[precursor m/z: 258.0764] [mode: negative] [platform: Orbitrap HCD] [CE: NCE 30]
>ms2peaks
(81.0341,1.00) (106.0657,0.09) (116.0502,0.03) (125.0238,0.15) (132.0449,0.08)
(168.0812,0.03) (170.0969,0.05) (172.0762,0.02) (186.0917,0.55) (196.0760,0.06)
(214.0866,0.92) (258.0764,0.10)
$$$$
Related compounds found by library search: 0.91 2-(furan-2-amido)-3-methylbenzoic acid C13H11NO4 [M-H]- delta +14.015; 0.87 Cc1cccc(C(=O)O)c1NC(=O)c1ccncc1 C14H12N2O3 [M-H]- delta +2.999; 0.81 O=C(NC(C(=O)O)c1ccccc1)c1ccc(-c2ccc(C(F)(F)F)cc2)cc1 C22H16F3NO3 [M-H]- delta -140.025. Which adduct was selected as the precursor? [M-H]-. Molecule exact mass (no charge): 259.0845. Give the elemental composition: C14H13NO4. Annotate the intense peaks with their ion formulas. 214.0866 C13H12NO2-, 196.0760 C13H10NO-, 186.0917 C12H12NO-, 170.0969 C12H12N-, 132.0449 C8H6NO-, 106.0657 C7H8N-, 81.0341 C5H5O-. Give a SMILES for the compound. O=C(O)c1cccc(C)c1NC(=O)c1ccoc1C.
